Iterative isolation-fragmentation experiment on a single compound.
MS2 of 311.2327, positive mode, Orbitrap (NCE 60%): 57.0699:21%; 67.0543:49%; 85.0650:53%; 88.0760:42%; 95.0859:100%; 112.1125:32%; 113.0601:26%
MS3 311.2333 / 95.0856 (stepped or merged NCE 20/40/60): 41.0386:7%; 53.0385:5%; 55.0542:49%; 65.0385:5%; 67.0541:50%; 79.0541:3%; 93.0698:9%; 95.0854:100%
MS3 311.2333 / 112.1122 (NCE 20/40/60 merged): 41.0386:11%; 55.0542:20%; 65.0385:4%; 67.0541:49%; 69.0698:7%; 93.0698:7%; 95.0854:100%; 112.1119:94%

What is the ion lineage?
C17H31N2O3+, minus C10H20N2O3 gives C7H11+
C17H31N2O3+, minus C10H17NO3 gives C7H14N+
1. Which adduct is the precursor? [M+H]+
2. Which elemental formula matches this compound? C17H30N2O3
3. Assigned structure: O=C(NCC1(N2CCOCC2)CCCCC1)C1CCCOC1
4. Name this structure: N-{[1-(morpholin-4-yl)cyclohexyl]methyl}oxane-3-carboxamide
